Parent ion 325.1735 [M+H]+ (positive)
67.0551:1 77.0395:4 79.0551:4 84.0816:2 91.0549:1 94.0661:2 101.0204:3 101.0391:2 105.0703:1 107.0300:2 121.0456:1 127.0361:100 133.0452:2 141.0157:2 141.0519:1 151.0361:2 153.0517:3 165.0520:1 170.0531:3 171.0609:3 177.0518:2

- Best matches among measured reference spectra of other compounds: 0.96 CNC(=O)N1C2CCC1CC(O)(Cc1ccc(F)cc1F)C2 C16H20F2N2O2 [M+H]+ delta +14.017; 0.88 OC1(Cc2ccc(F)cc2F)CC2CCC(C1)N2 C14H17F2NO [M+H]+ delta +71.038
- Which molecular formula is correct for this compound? C17H22F2N2O2
- 2D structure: CCNC(=O)N1C2CCC1CC(O)(Cc1ccc(F)cc1F)C2
- Which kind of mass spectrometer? Bruker timsTOF Pro 2
- Energy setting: 60 eV
- Collision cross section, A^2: 175.6
